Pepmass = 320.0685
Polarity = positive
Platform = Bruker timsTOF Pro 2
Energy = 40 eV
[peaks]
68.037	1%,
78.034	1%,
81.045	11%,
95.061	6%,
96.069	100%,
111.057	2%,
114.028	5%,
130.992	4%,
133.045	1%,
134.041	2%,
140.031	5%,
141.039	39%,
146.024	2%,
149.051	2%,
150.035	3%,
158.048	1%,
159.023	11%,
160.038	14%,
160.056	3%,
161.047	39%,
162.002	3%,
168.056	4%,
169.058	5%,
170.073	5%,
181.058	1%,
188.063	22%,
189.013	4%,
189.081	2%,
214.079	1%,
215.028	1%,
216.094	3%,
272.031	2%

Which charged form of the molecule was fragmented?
[M+H]+
Formula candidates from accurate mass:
C12H12F3N3O2S (+3.1 ppm), C6H13Cl2F2N9 (-8.4 ppm), C11H11F6NO3 (-9.7 ppm); 73 CHNOPSFCl formulas within 10 ppm
Composition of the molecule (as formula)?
C12H12F3N3O2S
Assign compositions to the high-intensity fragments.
160.038 C7H5F3N+, 159.023 C5H7N2O2S+, 140.031 C7H4F2N+, 130.992 C3H3N2O2S+, 96.069 C5H8N2+, 95.061 C5H7N2+, 81.045 C4H5N2+
Molecular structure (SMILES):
S(=O)(=O)(Nc1ccccc1C(F)(F)F)c1cnn(CC)c1
